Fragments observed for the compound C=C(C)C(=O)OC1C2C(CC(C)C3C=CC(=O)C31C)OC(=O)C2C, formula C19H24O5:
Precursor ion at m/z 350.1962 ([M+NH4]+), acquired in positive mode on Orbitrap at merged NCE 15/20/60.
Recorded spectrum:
m/e | 131.085 | 145.101 | 173.097 | 201.128 | 219.139 | 229.123 | 247.133 | 333.170
height | 76 | 93 | 95 | 104 | 56 | 125 | 999 | 70
ann | C10H11+ | C11H13+ | C12H13O+ | C14H17O+ | C14H19O2+ | C15H17O2+ | C15H19O3+ | C19H25O5+
